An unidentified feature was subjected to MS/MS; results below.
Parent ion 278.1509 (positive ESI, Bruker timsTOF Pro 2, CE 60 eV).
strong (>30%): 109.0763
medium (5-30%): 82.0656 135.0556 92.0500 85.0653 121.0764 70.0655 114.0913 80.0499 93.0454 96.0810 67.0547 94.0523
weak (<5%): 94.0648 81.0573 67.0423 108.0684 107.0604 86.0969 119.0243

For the [M+H]+ case the neutral comes to 278.1509 - 1.0073 = 277.1436 Da.
Candidate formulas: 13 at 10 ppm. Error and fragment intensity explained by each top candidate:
C14H19N3O3 +3.5 ppm, 92%
C12H16FN7 -5.4 ppm, 79%
C8H20N7O2P +7.3 ppm, 89%
C9H17F2N7O -9.5 ppm, 88%
Record: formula C14H19N3O3; mass accuracy +3.5 ppm; RDBE 7; chosen by fragment support.
Product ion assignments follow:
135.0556 C7H7N2O+, loss of C7H13NO2
121.0764 C7H9N2+, loss of C7H11NO3
114.0913 C6H12NO+, loss of C8H8N2O2
109.0763 C6H9N2+, loss of C8H11NO3
92.0500 C6H6N+, loss of C8H14N2O3
85.0653 C5H9O+, loss of C9H11N3O2
82.0656 C5H8N+, loss of C9H12N2O3
80.0499 C5H6N+, loss of C9H14N2O3
70.0655 C4H8N+, loss of C10H12N2O3
Structure: Cc1ccc(NC(=O)CN2CCCCC(O)C2=O)cn1 (C14H19N3O3).
